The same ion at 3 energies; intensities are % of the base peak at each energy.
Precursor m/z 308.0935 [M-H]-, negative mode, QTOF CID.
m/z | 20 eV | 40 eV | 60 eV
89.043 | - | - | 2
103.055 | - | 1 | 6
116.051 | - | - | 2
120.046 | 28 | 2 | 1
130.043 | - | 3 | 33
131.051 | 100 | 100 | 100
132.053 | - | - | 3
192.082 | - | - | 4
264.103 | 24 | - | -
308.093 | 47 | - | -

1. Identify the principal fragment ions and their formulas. 264.103 C17H14NO2-; 131.051 C9H7O-; 130.043 C9H6O-; 120.046 C7H6NO-
2. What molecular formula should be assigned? C18H15NO4
3. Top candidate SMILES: C(=O)(NCCc1cc2ccccc2o1)c1ccc(C(=O)O)cc1
